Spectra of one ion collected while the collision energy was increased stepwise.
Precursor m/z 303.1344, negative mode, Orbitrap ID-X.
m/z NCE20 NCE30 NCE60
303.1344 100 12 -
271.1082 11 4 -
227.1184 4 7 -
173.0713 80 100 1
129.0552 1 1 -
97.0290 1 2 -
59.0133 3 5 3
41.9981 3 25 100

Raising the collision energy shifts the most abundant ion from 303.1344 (C16H19N2O4-) to 41.9981 (CNO-).
Adduct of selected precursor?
[M-H]-
Formula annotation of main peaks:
271.1082 C15H15N2O3-; 173.0713 C10H9N2O-; 41.9981 CNO-
Neutral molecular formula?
C16H20N2O4
In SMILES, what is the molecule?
COCC(C)(CC(=O)O)NC(=O)c1cccc2c1ccn2C
